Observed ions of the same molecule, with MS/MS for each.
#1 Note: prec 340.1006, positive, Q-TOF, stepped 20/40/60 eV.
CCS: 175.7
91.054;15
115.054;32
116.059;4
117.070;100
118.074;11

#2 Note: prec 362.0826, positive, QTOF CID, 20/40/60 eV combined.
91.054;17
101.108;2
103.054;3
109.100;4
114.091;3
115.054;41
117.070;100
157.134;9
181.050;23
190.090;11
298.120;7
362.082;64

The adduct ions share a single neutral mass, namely 339.0933 from 340.1006 as [M+H]+; 339.0934 from 362.0826 as [M+Na]+.
formula: C19H17NO3S
fragments: from the [M+H]+ precursor, 117.070 C9H9+; 115.054 C9H7+; 91.054 C7H7+
smiles: O=S(=O)(CC=Cc1ccccc1)Cc1coc(-c2ccccc2)n1
